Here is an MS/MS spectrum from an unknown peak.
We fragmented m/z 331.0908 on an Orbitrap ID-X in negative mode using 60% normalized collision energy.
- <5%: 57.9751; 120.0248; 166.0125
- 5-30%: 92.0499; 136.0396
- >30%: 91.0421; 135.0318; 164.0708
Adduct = [M-H]-
Formula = C17H17FN2O2S
Name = ethyl 4-({[(4-fluorobenzyl)amino]carbothioyl}amino)benzoate
Smiles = c1(F)ccc(CNC(=S)Nc2ccc(C(=O)OCC)cc2)cc1
